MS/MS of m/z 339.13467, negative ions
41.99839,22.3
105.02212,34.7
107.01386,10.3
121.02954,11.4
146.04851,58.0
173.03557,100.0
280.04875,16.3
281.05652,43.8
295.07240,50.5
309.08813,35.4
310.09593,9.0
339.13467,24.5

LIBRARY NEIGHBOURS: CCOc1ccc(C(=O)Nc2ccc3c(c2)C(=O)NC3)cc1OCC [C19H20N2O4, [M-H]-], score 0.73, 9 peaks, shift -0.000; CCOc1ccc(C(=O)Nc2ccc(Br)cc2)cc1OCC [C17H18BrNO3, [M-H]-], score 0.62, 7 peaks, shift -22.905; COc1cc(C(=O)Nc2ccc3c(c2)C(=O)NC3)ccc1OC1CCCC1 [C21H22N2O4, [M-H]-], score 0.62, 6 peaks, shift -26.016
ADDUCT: [M-H]-
CANDIDATE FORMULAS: C9H18F2N8O4 (+0.1 ppm), C17H22F2N2OS (-0.4 ppm), C19H20N2O4 (-1.1 ppm), C11H22ClFN6O3 (-1.9 ppm), C13H26Cl2N4O2 (-3.9 ppm); 31 CHNOPSFCl formulas within 5 ppm
FORMULA: C19H20N2O4
PRECURSOR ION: C19H19N2O4-
FRAGMENTS: 310.09593 C17H14N2O4-; 309.08813 C17H13N2O4-; 295.07240 C16H11N2O4-; 281.05652 C15H9N2O4-; 280.04875 C15H8N2O4-; 173.03557 C9H5N2O2-; 146.04851 C8H6N2O-; 41.99839 CNO-
DIAGNOSTIC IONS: 41.99839 = cyanate
SMILES: CCOc1ccc(C(=O)Nc2ccc3c(c2)CC(=O)N3)cc1OCC
INSTRUMENT: Orbitrap ID-X, MSn scans merged into one pseudo-MS2
COLLISION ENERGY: merged NCE 20/40/45/60
